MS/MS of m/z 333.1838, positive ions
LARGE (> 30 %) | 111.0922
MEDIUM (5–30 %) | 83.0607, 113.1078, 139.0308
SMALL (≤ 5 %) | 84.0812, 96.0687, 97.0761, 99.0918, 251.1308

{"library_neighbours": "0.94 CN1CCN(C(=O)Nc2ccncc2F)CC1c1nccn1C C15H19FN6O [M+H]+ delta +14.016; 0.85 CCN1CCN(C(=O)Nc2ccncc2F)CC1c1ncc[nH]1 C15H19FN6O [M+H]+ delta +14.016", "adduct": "[M+H]+", "neutral_mass": "332.1761", "formula": "C16H21FN6O", "precursor_ion": "C16H22FN6O+", "groups": "tertiary amine; urea; pyridine; piperazine; imidazole; aryl fluoride", "smiles": "c1cncc(F)c1NC(=O)N1CCN(CC)C(c2nccn2C)C1", "instrument": "Bruker timsTOF Pro 2", "collision_energy": "40 eV", "ccs": "176.3"}
